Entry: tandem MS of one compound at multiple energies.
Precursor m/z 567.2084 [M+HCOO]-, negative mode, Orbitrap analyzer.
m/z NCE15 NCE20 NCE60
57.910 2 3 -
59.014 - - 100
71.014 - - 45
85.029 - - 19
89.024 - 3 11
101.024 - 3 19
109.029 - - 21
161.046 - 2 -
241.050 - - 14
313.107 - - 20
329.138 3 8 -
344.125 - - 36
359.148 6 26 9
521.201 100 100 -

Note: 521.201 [C26H33O11-] is the top peak at low CE, replaced by 59.014 [C2H3O2-] once the energy is high.
{"formula": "C26H34O11", "np_class": "Shikimates and Phenylpropanoids; Lignans; Arylnaphthalene and aryltetralin lignans", "name": "Isolariciresinol 9'-O-glucoside", "smiles": "C1(OCC2C(CO)Cc3cc(OC)c(O)cc3C2c2ccc(O)c(OC)c2)OC(CO)C(O)C(O)C1O"}
